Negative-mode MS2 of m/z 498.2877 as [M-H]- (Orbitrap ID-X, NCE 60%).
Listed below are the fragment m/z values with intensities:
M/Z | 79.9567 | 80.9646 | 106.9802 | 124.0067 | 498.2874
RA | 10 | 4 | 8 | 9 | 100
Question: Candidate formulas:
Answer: C23H42F4N3O2P (-0.2 ppm), C26H42FNO7 (+0.9 ppm), C27H41ClF3N3 (+1.7 ppm), C26H46Cl2F3N (-1.9 ppm), C26H45NO6S (-3.6 ppm); 51 CHNOPSFCl formulas within 5 ppm
Question: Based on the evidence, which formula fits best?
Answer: C26H45NO6S
Question: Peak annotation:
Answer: 124.0067 C2H6NO3S-, 106.9802 C2H3O3S-, 80.9646 HO3S-, 79.9567 O3S-
Question: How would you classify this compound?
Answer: Bile acids, alcohols and derivatives
Question: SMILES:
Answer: CC(CCC(=O)NCCS(=O)(=O)O)C1CCC2C3C(O)CC4CC(O)CCC4(C)C3CCC12C
Question: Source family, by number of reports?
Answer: Hominidae
